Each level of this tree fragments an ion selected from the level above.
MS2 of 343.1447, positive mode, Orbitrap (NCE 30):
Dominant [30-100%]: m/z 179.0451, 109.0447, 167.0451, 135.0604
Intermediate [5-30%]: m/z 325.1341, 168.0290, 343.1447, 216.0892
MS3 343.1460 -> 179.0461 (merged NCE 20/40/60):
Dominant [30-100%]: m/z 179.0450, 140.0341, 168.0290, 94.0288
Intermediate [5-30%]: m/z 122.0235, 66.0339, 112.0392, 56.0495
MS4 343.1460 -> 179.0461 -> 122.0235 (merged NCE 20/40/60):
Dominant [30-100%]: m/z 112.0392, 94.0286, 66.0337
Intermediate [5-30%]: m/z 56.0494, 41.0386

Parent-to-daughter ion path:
C19H20FN2O3+ -(C11H13F)-> C8H7N2O3+ -(C2H3NO)-> C6H4NO2+
{"adduct": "[M+H]+", "formula": "C19H19FN2O3", "smiles": "O=C(O)c1cccc(C(=O)N2CCCCC2Cc2ccc(F)cc2)n1"}
